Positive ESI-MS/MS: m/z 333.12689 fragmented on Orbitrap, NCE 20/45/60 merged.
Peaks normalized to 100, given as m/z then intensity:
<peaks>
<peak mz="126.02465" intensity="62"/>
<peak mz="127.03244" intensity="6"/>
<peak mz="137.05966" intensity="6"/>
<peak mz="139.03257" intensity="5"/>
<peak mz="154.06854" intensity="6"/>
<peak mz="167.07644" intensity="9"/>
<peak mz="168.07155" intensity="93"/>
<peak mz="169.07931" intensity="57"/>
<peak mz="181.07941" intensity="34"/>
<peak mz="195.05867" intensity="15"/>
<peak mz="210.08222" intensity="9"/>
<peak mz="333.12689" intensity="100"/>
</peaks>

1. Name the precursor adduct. [M+H]+
2. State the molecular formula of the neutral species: C17H20N2O3S
3. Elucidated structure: COc1ccc(OCC(=O)Nc2nc3c(s2)CC(C)CC3)cc1
